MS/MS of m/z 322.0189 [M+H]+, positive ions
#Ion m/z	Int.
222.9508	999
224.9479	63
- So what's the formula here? C13H12BrN3O2
- What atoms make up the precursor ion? C13H13BrN3O2+
- Annotated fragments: 222.9508 C8H4BrN2O+
- Sum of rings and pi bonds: 9
- Which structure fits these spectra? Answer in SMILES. O=C(NC1C2COCC21)c1cnn2cccc(Br)c12
- Instrument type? Bruker timsTOF Pro 2
- Energy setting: 20 eV
- CCS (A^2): 230.8
